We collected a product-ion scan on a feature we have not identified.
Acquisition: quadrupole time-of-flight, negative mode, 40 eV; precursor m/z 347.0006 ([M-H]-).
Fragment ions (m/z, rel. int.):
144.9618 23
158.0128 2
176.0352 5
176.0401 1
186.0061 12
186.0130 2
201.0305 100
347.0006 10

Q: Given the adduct [M-H]-, what is the neutral mass? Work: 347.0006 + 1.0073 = 348.0079 Da.
The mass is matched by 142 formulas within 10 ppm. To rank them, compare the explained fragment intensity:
C13H11Cl2FN2O4 -0.3 ppm, 100%
C11H12N2O7S2 -2.1 ppm, 100%
C16H10Cl2N2O3 +3.0 ppm, 100%
Equal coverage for C16H10Cl2N2O3 and C11H12N2O7S2 in the MS/MS; the formula we report is C16H10Cl2N2O3 (+3.0 ppm, RDBE 12).
Which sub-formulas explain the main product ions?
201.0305 C10H5N2O3-, loss of C6H4Cl2
186.0061 C9H2N2O3-, loss of C7H7Cl2
176.0352 C9H6NO3-, loss of C7H3Cl2N
144.9618 C6H3Cl2-, loss of C10H6N2O3
Q: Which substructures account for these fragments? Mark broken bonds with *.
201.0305 *C(=O)Nc1ccc2c(c1)C(=O)N(C)C2=O
186.0061 *C(=O)Nc1ccc2c(c1)C(=O)N(*)C2=O
144.9618 *c1cc(Cl)cc(Cl)c1
What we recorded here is 3,5-dichloro-N-(2-methyl-1,3-dioxo-2,3-dihydro-1H-isoindol-5-yl)benzamide, with formula C16H10Cl2N2O3 and SMILES CN1C(=O)c2ccc(NC(=O)c3cc(Cl)cc(Cl)c3)cc2C1=O.
